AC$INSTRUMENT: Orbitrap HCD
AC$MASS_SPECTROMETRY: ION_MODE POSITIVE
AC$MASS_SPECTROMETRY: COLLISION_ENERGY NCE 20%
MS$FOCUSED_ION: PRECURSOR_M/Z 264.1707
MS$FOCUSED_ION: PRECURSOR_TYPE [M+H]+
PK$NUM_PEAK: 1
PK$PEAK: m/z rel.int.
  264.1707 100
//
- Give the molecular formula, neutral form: C14H21N3O2
